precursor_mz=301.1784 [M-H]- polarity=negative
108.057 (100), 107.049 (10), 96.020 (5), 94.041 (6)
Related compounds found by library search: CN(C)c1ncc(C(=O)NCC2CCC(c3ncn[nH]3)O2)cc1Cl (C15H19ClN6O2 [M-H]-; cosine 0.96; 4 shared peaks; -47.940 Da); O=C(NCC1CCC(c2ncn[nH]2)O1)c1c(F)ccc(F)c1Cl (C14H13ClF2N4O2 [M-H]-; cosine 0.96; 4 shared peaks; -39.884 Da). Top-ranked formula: C15H22N6O. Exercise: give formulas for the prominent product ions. 108.057 C5H6N3-; 96.020 C3H2N3O-; 94.041 C4H4N3-. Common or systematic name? N,N-dimethyl-3-[({[(2R,5S)-5-(1H-1,2,4-triazol-5-yl)oxolan-2-yl]methyl}amino)methyl]pyridin-4-amine. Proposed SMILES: CN(C)c1ccncc1CNCC1CCC(c2ncn[nH]2)O1. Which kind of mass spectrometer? Bruker timsTOF Pro 2. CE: 60 eV. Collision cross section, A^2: 170.8.
